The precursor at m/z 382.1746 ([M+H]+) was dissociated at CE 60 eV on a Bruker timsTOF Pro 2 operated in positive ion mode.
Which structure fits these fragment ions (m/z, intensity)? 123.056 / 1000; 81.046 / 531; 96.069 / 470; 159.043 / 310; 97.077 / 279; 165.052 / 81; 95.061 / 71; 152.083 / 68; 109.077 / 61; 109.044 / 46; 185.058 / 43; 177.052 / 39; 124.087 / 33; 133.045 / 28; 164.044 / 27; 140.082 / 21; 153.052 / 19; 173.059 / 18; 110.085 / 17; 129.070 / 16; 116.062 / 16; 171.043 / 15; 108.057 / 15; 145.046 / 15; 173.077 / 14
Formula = C19H22F3N3O2
Groups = amide, benzene ring, pyrazole, trifluoromethyl
Smiles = Cc1cc(C(=O)NCC2(c3cccc(C(F)(F)F)c3)CCOCC2)n(C)n1
Name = 1,3-dimethyl-N-({4-[3-(trifluoromethyl)phenyl]oxan-4-yl}methyl)-1H-pyrazole-5-carboxamide
